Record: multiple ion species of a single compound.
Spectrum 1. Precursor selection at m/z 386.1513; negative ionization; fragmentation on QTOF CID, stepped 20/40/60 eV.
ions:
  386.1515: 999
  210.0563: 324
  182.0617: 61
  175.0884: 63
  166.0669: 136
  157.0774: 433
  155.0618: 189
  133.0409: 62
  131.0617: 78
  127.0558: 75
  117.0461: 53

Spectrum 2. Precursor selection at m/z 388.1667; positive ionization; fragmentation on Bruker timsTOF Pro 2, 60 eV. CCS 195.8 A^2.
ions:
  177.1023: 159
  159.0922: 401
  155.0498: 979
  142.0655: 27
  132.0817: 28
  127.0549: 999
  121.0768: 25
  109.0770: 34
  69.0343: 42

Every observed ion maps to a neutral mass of 387.1586 from 386.1513 as [M-H]-, 387.1594 from 388.1667 as [M+H]+.
formula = C23H21N3O3
fragments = from the [M+H]+ precursor, 177.1023 C10H13N2O+, 159.0922 C10H11N2+, 155.0498 C11H7O+, 127.0549 C10H7+, 69.0343 C4H5O+
smiles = O=C(CNC(=O)c1ccc2ccccc2c1)Nc1ccccc1N1CCCC1=O
